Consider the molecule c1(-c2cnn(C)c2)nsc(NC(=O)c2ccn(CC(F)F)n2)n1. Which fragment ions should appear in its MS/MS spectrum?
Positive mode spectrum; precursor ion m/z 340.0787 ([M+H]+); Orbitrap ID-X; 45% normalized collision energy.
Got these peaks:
108.0555:4 159.0364:29 163.0136:14 165.0292:6 177.0471:100 181.0242:8 183.0337:2 190.0246:18 233.0306:5
